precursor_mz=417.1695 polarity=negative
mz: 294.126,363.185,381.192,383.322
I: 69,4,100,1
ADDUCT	[M+Cl]-
FORMULA	C21H26N4O3
NEUTRAL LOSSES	ClH (hydrogen chloride) to 381.192
SMILES	O=C(CC1(O)CCCN(C(=O)Nc2ccnc(-c3ccccc3)c2)C1)N(C)C
INSTRUMENT	Bruker timsTOF Pro 2
COLLISION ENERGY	20 eV
CCS	203.4
